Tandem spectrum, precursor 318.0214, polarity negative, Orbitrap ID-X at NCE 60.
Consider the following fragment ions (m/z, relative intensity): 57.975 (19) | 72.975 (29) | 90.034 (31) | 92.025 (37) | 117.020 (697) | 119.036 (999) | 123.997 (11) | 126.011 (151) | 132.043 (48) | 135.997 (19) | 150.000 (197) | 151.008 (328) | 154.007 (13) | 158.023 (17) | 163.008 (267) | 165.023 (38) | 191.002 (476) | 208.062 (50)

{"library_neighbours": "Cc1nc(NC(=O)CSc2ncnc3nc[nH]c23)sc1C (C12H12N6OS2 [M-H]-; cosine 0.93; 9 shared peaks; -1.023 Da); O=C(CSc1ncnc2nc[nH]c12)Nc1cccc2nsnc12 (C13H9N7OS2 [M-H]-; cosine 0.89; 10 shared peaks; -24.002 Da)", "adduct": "[M-H]-", "neutral_mass": "319.0295", "candidate_formulas": "C9H8F2N5O4P (+1.5 ppm), C18H6FNO4 (+1.9 ppm), C15H11Cl2N3O (+2.4 ppm), C13H10ClN5OS (-2.5 ppm), C16H11F2NS2 (-4.5 ppm); 38 CHNOPSFCl formulas within 5 ppm", "formula": "C13H10ClN5OS", "fragments": "150.000 C5H2N4S-; 126.011 C6H5ClN-; 119.036 C5H3N4-; 117.020 C5HN4-; 90.034 C6H4N-", "smiles": "O=C(CSc1ncnc2nc[nH]c12)Nc1ccccc1Cl", "name": "N-(2-chlorophenyl)-2-(9H-purin-6-ylsulfanyl)acetamide"}
